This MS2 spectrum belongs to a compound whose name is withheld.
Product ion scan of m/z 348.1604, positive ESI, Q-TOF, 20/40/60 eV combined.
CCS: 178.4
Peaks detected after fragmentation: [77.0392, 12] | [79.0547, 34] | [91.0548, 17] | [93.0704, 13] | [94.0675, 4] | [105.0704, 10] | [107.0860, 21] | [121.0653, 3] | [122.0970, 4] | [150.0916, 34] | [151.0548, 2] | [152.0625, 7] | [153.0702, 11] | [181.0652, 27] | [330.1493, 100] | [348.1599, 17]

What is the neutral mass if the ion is [M+H]+? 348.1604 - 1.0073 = 347.1531 Da.
There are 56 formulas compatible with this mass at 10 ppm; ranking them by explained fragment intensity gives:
C19H22FNO4 -0.5 ppm, 99%
C15H21N7OS +0.8 ppm, 99%
C22H21NO3 +2.8 ppm, 99%
C17H22ClN5O +5.3 ppm, 99%
C16H22N5O2P +5.8 ppm, 99%
Result: C22H21NO3 (+2.8 ppm, RDBE 13). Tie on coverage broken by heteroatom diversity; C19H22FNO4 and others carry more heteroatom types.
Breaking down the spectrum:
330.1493 C22H20NO2+, loss of water (H2O)
181.0652 C13H9O+, loss of C9H13NO2
153.0702 C12H9+, loss of C10H13NO3
150.0916 C9H12NO+, loss of C13H10O2
107.0860 C8H11+, loss of C14H11NO3
93.0704 C7H9+, loss of C15H13NO3
91.0548 C7H7+, loss of C15H15NO3
79.0547 C6H7+, loss of C16H15NO3
77.0392 C6H5+, loss of C16H17NO3; phenyl
Matched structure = 2'-[(3aR,7aS)-2,3,3a,4,7,7a-hexahydro-1H-isoindole-2-carbonyl]-[1,1'-biphenyl]-2-carboxylic acid, C22H21NO3, O=C(O)c1ccccc1-c1ccccc1C(=O)N1CC2CC=CCC2C1
